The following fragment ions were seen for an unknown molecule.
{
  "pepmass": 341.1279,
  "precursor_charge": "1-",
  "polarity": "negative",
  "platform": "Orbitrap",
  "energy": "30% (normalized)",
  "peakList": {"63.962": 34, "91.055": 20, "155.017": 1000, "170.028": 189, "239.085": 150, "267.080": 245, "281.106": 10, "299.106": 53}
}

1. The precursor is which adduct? [M-H]-
2. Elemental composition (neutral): C14H22N4O4S
3. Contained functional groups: ester, methoxy, sulfonamide, guanidine, benzene ring
4. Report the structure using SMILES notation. COC(=O)C(CCCN=C(N)N)NS(=O)(=O)c1ccc(C)cc1
5. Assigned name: Tame
